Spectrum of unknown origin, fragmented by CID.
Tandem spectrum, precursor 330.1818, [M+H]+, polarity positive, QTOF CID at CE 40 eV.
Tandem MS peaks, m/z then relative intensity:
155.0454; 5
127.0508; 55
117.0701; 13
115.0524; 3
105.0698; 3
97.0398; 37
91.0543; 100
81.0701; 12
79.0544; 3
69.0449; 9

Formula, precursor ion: C18H24N3O3+. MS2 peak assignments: 127.0508 C5H7N2O2+; 97.0398 C4H5N2O+; 91.0543 C7H7+. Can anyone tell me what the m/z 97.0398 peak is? C4H5N2O+. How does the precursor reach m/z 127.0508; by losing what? C13H17NO. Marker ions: 91.0543 = benzyl/tropylium. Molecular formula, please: C18H23N3O3. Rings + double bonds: 9. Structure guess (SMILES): Cc1noc(COCC(=O)NC2CCC(c3ccccc3)CC2)n1. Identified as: 2-[(3-methyl-1,2,4-oxadiazol-5-yl)methoxy]-N-(4-phenylcyclohexyl)acetamide.
